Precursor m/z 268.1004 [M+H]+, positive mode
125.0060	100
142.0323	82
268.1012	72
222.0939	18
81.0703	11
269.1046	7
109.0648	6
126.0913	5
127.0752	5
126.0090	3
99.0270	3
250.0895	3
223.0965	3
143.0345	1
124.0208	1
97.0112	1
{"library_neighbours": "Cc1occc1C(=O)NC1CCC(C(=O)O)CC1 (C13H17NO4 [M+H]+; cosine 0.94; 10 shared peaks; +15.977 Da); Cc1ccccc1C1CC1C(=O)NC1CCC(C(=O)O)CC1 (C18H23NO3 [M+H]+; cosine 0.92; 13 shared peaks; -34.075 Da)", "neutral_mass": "267.0929", "candidate_formulas": "C13H17NO3S (+0.8 ppm), C8H12F3N5O2 (-4.4 ppm), C10H19Cl2N3O (+9.8 ppm); 19 CHNOPSFCl formulas within 10 ppm", "formula": "C13H17NO3S", "precursor_ion": "C13H18NO3S+", "fragments": "222.0939 C12H16NOS+, 142.0323 C6H8NOS+, 125.0060 C6H5OS+, 109.0648 C7H9O+, 81.0703 C6H9+", "neutral_losses": "CH2O2 (formic acid (or H2O + CO)) to 222.0939", "rdbe": "6", "smiles": "Cc1ccsc1C(=O)NC1CCC(C(=O)O)CC1", "instrument": "Bruker timsTOF Pro 2", "collision_energy": "20 eV"}
